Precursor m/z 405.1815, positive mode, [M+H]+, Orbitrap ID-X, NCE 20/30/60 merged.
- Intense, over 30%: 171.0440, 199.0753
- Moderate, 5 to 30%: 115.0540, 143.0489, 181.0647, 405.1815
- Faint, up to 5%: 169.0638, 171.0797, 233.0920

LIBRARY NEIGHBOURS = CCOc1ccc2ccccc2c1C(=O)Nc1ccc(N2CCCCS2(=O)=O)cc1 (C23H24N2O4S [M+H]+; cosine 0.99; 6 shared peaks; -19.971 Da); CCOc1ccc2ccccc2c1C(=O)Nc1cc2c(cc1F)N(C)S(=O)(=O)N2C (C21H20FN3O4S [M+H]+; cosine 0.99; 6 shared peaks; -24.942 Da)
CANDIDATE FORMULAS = C15H33ClN2O6S (-1.4 ppm), C24H24N2O4 (+1.5 ppm), C18H25N6O3P (+4.1 ppm); 61 CHNOPSFCl formulas within 5 ppm
FORMULA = C24H24N2O4
SMILES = CCOc1ccc2ccccc2c1C(=O)Nc1ccc(N2CCCC2=O)c(OC)c1
